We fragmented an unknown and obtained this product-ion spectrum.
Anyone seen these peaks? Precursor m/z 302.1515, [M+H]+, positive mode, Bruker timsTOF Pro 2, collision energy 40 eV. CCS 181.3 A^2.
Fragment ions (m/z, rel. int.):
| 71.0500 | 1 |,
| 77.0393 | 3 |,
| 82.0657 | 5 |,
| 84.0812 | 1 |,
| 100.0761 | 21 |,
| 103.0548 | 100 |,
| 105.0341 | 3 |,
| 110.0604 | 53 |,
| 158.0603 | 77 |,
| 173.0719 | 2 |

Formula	C16H19N3O3
Name	3-hydroxy-N-[(5-phenyl-1,3-oxazol-2-yl)methyl]piperidine-3-carboxamide
Smiles	O=C(NCc1ncc(-c2ccccc2)o1)C1(O)CCCNC1
